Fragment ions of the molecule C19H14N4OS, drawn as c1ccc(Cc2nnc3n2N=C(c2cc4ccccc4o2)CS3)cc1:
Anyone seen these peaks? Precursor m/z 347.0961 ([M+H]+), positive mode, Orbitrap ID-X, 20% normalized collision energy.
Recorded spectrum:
[[156.044, 8]; [157.052, 2]; [204.059, 13]; [230.038, 3]; [347.096, 100]]
